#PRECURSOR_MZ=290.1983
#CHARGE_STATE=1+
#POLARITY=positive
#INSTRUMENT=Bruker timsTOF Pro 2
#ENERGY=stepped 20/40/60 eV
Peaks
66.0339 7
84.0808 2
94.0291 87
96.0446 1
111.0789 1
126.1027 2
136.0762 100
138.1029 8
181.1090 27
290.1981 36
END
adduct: [M+H]+
precursor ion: C15H24N5O+
formula: C15H23N5O
rdbe: 7
smiles: CC(C)c1nnc(CNC(=O)c2cccn2C(C)C)n1C
